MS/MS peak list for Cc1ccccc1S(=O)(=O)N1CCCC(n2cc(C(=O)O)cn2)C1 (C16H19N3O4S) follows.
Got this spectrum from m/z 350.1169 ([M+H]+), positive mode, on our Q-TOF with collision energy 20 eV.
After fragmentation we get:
(91.0549,49) <C7H7+>
(155.0165,108) <C7H7O2S+>
(184.0432,299) <C8H10NO2S+>
(238.0901,1000) <C12H16NO2S+>
(332.1071,643) <C16H18N3O3S+>
(350.1175,251) <C16H20N3O4S+>
